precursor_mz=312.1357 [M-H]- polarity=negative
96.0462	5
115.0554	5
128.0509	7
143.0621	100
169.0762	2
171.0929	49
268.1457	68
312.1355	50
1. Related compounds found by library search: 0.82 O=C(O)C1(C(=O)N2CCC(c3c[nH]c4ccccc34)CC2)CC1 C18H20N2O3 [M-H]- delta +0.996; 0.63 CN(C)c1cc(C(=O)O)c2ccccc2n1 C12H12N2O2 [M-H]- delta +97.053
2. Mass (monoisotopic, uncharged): 313.1426
3. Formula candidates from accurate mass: C17H19N3O3 (+1.1 ppm), C11H25Cl2N5O (-2.0 ppm), C9H23N5O5S (+3.2 ppm), C12H25F2N3S2 (-9.0 ppm); 35 CHNOPSFCl formulas within 10 ppm
4. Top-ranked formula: C17H19N3O3
5. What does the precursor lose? CO2 (carbon dioxide) to 268.1457
6. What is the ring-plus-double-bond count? 10
7. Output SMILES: CCn1ncc(C(=O)N2CC(C)(C(=O)O)C2)c1-c1ccccc1
8. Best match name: 1-(1-ethyl-5-phenyl-1H-pyrazole-4-carbonyl)-3-methylazetidine-3-carboxylic acid
9. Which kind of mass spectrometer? Bruker timsTOF Pro 2
10. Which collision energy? stepped 20/40/60 eV
11. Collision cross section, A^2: 179.6
